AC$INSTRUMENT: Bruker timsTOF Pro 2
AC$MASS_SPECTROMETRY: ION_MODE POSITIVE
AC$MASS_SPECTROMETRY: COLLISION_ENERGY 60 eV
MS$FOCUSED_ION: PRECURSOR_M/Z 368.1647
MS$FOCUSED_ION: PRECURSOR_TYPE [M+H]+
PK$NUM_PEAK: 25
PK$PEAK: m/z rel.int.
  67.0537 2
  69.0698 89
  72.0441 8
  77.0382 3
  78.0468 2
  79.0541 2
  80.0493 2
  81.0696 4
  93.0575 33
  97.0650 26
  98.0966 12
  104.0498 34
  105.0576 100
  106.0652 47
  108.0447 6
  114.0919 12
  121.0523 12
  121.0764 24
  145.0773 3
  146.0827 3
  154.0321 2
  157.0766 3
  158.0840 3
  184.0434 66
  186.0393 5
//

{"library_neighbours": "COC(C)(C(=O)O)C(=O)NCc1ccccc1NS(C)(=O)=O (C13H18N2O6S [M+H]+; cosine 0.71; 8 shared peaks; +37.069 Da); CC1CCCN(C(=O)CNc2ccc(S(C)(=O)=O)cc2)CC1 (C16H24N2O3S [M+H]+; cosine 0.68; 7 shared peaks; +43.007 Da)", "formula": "C17H25N3O4S", "smiles": "c1cccc(CNC(=O)CCNC(=O)C2CCCC2)c1NS(C)(=O)=O"}
